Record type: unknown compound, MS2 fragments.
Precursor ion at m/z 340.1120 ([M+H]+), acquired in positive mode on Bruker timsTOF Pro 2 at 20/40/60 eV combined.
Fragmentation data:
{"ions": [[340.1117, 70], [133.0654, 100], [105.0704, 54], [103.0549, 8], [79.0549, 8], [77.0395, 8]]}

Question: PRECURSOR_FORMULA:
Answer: C18H18N3O2S+
Question: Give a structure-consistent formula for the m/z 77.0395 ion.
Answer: C6H5+
Question: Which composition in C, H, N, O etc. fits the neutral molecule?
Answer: C18H17N3O2S
Question: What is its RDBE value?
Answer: 12
Question: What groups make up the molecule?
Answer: amide; methoxy; benzene ring
Question: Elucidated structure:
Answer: COc1cccc(-c2nsc(NC(=O)c3cc(C)ccc3C)n2)c1
